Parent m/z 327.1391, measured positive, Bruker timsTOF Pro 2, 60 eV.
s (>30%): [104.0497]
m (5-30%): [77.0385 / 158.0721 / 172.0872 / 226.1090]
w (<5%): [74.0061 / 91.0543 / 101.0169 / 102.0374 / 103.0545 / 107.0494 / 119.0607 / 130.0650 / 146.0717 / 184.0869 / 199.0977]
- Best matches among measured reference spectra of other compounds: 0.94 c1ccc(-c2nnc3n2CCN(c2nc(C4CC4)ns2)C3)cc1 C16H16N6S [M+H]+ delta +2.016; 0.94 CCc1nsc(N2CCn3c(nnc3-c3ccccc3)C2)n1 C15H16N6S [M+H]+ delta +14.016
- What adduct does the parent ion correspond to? [M+H]+
- Possible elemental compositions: C16H18N6S (+1.4 ppm), C9H23N6O3PS (+8.7 ppm), C16H23FN2S2 (+9.7 ppm); 52 CHNOPSFCl formulas within 10 ppm
- State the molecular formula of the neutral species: C16H18N6S
- What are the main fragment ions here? 172.0872 C10H10N3+; 158.0721 C9H8N3+; 77.0385 C6H5+
- Substructure-indicative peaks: 77.0385 = phenyl
- Report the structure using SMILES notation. C1CN(c2nc(C(C)C)ns2)Cc2nnc(-c3ccccc3)n21
- Which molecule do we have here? 5-{3-phenyl-5H,6H,7H,8H-[1,2,4]triazolo[4,3-a]pyrazin-7-yl}-3-(propan-2-yl)-1,2,4-thiadiazole
